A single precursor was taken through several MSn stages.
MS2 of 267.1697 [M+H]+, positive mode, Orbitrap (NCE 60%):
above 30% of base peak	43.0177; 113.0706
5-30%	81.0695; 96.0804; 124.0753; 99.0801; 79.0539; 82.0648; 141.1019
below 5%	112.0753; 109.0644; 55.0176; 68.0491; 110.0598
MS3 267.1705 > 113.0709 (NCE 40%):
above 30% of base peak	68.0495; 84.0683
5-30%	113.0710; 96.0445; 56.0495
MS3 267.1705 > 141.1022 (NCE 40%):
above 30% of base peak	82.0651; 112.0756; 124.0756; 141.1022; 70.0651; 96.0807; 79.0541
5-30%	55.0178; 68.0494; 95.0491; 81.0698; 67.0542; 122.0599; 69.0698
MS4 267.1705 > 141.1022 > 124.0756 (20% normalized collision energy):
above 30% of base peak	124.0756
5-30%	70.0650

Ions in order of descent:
C14H23N2O3+ -(C9H14O2)-> C5H9N2O+
C14H23N2O3+ -(C7H10O2)-> C7H13N2O+ -(H3N)-> C7H10NO+
{"formula": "C14H22N2O3", "smiles": "CC1CC(C)C(C(=O)N2CCC3(CNC(=O)C3)C2)O1"}
